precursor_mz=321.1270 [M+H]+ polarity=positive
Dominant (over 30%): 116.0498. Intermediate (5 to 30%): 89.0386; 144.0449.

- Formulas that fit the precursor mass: C16H20N2O3S (+0.8 ppm), C15H22ClFO4 (+2.1 ppm), C10H22F2N2O5S (-6.3 ppm); 55 CHNOPSFCl formulas within 10 ppm
- Anyone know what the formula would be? C16H20N2O3S
- Structure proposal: CN(C(=O)c1ccc2[nH]ccc2c1)C1CCCC1S(C)(=O)=O
- Record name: N-(2-methanesulfonylcyclopentyl)-N-methyl-1H-indole-5-carboxamide
- Which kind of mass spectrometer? Bruker timsTOF Pro 2
- CE: 60 eV
- CCS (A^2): 170.1
